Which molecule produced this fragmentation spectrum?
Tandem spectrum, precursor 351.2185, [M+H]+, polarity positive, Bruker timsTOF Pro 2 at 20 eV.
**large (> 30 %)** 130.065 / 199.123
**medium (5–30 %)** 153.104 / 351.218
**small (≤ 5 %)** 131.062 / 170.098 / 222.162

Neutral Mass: 350.2107
Precursor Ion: C21H27N4O+
Fragments: 222.162 C12H20N3O+, 199.123 C13H15N2+, 153.104 C8H13N2O+, 130.065 C9H8N+
Formula: C21H26N4O
Smiles: N(C)(C)Cc1cc(OC2CCN(Cc3cccc4[nH]ccc34)C2)ccn1
Name: {[4-({1-[(1H-indol-4-yl)methyl]pyrrolidin-3-yl}oxy)pyridin-2-yl]methyl}dimethylamine
